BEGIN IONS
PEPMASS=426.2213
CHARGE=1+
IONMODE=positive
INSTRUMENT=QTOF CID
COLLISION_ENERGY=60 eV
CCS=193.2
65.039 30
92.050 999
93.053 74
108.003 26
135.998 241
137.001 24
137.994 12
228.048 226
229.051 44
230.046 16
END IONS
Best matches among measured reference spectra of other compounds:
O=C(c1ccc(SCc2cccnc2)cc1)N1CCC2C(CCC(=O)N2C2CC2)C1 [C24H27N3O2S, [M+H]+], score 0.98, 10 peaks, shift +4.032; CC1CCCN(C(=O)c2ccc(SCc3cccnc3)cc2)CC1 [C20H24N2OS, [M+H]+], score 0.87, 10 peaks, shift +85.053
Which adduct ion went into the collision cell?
[M+H]+
MolecularFormula:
C24H31N3O2S
Major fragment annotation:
228.048 C13H10NOS+, 92.050 C6H6N+, 65.039 C5H5+
Which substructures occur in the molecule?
amide; thioether; benzene ring; pyridine; piperazine
Give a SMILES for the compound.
c1(CSc2ccc(C(=O)N3C(C)CN(C(=O)C(C)(C)C)CC3C)cc2)cccnc1
